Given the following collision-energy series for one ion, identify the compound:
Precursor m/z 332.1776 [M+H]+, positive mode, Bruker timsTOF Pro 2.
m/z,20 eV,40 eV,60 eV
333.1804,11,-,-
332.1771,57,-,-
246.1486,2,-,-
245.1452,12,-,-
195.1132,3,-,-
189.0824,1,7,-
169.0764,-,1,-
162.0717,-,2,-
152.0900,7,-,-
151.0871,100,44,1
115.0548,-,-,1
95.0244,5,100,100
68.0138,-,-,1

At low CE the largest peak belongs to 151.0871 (C8H11N2O+); by high CE, 95.0244 (C4H3N2O+) is largest.
FRAGMENTS: 151.0871 C8H11N2O+; 95.0244 C4H3N2O+
FORMULA: C18H22FN3O2
SMILES: CC(C)Cn1cc(C(=O)N2CCOC(c3cccc(F)c3)C2)cn1
